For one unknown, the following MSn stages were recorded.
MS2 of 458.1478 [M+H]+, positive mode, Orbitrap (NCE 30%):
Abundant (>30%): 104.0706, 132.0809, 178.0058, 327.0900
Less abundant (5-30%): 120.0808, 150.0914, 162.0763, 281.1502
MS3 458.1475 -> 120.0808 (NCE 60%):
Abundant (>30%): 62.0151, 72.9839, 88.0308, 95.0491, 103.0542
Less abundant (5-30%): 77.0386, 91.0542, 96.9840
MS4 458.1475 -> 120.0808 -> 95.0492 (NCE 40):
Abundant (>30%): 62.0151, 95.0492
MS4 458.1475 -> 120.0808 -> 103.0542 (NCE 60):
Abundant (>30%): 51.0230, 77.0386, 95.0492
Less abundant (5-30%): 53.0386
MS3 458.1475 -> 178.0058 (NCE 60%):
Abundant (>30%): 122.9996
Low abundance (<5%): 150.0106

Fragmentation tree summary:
C23H25ClN3O5+ -(C15H15ClN2O5)-> C8H10N+ -(H3N)-> C8H7+
C23H25ClN3O5+ -(C14H20N2O4)-> C9H5ClNO+
Best-fit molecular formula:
C23H24ClN3O5
Compound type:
Indolecarboxylic acids and derivatives
Molecular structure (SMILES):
O=C(NC(Cc1ccccc1)C(O)C(=O)N1CC(O)C(O)C1)c1cc2cc(Cl)ccc2[nH]1
Structure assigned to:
Ingliforib
